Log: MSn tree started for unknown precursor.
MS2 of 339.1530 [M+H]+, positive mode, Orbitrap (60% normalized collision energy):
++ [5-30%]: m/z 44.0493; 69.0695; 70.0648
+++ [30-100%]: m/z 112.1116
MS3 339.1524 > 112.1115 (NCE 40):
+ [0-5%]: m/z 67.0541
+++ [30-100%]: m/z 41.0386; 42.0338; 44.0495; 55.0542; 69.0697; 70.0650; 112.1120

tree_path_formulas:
C20H23N2OS+ -(C13H9NOS)-> C7H14N+
formula	C20H22N2OS
smiles	CC1CCN(CC(=O)N2c3ccccc3Sc3ccccc32)CC1
